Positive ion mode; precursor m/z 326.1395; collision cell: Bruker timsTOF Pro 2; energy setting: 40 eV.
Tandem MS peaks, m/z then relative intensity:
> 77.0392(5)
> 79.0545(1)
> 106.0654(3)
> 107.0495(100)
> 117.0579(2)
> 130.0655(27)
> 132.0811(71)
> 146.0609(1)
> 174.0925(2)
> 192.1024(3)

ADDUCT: [M+H]+
FORMULA: C19H19NO4
NAME: 2-{1-[2-(4-hydroxyphenyl)acetyl]-1,2,3,4-tetrahydroquinolin-4-yl}acetic acid
SMILES: O=C(O)CC1CCN(C(=O)Cc2ccc(O)cc2)c2ccccc21
